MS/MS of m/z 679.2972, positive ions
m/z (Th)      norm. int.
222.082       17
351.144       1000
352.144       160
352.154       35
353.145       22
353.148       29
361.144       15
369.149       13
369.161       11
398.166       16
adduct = [2M+Na]+
neutral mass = 328.1535
formula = C17H20N4O3
instrument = Bruker timsTOF Pro 2
collision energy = 20 eV
ccs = 251.5
